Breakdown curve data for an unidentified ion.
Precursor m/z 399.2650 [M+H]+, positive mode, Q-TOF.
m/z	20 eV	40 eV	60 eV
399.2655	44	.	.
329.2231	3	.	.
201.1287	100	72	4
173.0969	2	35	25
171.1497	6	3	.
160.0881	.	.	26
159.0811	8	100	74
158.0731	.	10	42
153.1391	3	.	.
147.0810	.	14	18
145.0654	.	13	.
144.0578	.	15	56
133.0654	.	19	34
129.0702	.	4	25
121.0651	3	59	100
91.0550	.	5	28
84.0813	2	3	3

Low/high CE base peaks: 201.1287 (C14H17O+) / 121.0651 (C8H9O+).
Annotate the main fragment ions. 201.1287 C14H17O+; 173.0969 C12H13O+; 160.0881 C11H12O+; 159.0811 C11H11O+; 158.0731 C11H10O+; 147.0810 C10H11O+; 145.0654 C10H9O+; 144.0578 C10H8O+. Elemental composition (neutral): C24H34N2O3. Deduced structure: CCCC(=O)NC1CCCN(C(=O)C2(c3ccc(OC)cc3)CC3(CCC3)C2)C1. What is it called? N-{1-[2-(4-methoxyphenyl)spiro[3.3]heptane-2-carbonyl]piperidin-3-yl}butanamide.
